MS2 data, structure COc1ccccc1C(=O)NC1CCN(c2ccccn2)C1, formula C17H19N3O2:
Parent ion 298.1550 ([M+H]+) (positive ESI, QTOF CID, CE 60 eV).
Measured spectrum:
#Mass  Rel. Int.
77.039  100
78.034  12
79.054  7
92.026  38
95.061  3
105.034  8
107.061  5
119.061  3
120.021  9
131.060  4
132.068  4
135.045  61
